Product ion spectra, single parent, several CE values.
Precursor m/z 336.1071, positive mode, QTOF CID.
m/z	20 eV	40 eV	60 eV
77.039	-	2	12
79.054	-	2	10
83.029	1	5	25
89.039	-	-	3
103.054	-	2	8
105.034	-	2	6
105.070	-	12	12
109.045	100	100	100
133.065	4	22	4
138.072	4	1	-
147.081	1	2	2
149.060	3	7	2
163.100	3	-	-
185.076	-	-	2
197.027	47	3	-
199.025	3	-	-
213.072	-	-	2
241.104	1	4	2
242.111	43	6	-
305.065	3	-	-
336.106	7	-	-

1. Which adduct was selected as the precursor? [M+H]+
2. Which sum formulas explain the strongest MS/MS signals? 197.027 C9H9O3S+; 133.065 C9H9O+; 109.045 C7H6F+; 105.070 C8H9+; 79.054 C6H7+; 77.039 C6H5+
3. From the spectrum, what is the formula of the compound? C17H18FNO3S
4. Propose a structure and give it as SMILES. CN(Cc1cccc(F)c1)S(=O)(=O)c1ccc2c(c1)CCCO2
